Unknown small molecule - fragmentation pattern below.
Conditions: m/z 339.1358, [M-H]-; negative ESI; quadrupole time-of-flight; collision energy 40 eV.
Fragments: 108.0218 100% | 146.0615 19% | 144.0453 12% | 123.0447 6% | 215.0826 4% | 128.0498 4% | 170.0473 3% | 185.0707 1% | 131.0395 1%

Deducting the [M-H]- adduct from the precursor gives 339.1358 + 1.0073 = 340.1431 Da.
62 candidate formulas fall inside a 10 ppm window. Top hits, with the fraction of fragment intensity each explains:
C12H20N8O2S +0.2 ppm, 100%
C16H21FN2O5 -1.1 ppm, 100%
C19H20N2O4 +2.3 ppm, 100%
C17H17FN6O -5.0 ppm, 100%
Tie-break: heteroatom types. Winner C19H20N2O4 (+2.3 ppm, RDBE 11); runner-up C12H20N8O2S needs more element kinds.
Major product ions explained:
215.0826 C12H11N2O2-, loss of C7H8O2
146.0615 C9H8NO-, loss of C10H11NO3
144.0453 C9H6NO-, loss of C10H13NO3
128.0498 C9H6N-, loss of C10H13NO4
123.0447 C7H7O2-, loss of C12H12N2O2
108.0218 C6H4O2-, loss of C13H15N2O2
Suggested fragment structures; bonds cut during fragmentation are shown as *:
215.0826 *CCNC(=O)C1CC(=O)Nc2ccccc21
146.0615 *C1CC(=O)Nc2ccccc21
144.0453 *C1CC(=O)Nc2ccccc21
123.0447 *Oc1ccc(OC)cc1
Correct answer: COc1ccc(OCCNC(=O)C2CC(=O)Nc3ccccc32)cc1 with formula C19H20N2O4
